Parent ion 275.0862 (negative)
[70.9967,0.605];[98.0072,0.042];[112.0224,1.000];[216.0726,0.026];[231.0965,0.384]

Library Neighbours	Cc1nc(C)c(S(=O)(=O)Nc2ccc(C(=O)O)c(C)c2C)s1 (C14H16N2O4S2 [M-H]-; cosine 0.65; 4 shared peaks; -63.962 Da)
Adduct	[M-H]-
Formula	C14H16N2O2S
Rdbe	8
Smiles	C(C)(NCc1csc(C)n1)(C(=O)O)c1ccccc1
Name	2-{[(2-methyl-1,3-thiazol-4-yl)methyl]amino}-2-phenylpropanoic acid
Instrument	Bruker timsTOF Pro 2
Collision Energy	stepped 20/40/60 eV
Ccs	239.5
